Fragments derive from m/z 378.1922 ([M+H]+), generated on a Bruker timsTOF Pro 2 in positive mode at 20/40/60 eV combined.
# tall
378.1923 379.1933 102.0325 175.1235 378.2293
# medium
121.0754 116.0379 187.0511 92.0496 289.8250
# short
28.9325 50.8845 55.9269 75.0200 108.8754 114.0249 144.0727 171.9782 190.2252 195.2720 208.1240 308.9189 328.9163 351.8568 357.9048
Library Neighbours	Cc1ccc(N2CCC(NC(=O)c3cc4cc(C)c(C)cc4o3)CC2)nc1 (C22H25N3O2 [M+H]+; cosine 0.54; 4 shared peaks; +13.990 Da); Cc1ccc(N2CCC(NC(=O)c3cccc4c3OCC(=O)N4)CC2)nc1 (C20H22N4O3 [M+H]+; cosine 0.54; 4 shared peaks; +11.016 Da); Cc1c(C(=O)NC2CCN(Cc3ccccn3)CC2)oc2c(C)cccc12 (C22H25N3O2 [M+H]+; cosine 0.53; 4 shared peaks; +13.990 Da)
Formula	C21H23N5O2
Fragments	175.1235 C11H15N2+; 121.0754 C7H9N2+; 102.0325 C7H4N+
Smiles	Cc1noc(-c2ccccc2C(=O)NC2CCN(Cc3ccncc3)CC2)n1
